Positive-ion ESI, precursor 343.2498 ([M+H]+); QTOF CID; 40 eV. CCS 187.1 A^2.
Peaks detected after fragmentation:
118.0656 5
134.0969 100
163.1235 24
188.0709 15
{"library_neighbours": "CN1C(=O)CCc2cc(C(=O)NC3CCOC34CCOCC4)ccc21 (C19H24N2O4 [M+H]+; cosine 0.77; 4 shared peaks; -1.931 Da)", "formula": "C20H30N4O", "fragments": "163.1235 C10H15N2+; 134.0969 C9H12N+; 118.0656 C8H8N+", "smiles": "CCc1cccnc1C(C)NCC1CCCOC1c1cnn(CC)c1"}
